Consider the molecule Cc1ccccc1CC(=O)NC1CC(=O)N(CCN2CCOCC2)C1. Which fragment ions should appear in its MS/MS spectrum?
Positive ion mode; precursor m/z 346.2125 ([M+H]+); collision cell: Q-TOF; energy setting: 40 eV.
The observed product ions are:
82.066[9] 110.061[100] 114.092[4] 197.129[6]
Collision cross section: 178.9
